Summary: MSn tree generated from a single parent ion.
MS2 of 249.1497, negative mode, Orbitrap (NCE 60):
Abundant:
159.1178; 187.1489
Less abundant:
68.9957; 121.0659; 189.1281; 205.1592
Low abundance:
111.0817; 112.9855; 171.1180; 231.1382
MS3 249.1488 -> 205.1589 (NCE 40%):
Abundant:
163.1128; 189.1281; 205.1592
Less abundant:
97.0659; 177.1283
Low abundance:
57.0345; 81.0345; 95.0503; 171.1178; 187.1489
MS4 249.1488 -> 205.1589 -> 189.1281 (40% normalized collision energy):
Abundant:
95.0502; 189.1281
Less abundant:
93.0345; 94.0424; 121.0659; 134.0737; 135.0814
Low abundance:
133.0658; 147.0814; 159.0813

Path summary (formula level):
C15H21O3- -(CO2)-> C14H21O- -(CH4)-> C13H17O-
1. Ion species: [M-H]-
2. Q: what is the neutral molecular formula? C15H22O3
3. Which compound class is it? Sesquiterpenoids
4. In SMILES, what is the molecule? CC1CCC2C(C(=O)O)=CC3(O)CC(C)(C)CC123
